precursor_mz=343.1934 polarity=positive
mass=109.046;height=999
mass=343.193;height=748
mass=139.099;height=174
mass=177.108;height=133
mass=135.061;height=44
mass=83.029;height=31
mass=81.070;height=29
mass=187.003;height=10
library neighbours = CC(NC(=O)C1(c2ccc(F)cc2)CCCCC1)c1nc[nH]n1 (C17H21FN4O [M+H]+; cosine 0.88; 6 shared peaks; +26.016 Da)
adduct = [M+H]+
neutral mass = 342.1856
candidate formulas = C10H26N6O7 (-0.5 ppm), C19H23FN4O (+1.6 ppm), C15H28F2O6 (+2.1 ppm); 43 CHNOPSFCl formulas within 10 ppm
formula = C19H23FN4O
smiles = Cc1nnc(NC(=O)C2(c3ccc(F)cc3)CCCCC2)n1C1CC1
instrument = Bruker timsTOF Pro 2
collision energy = stepped 20/40/60 eV
ccs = 179.7
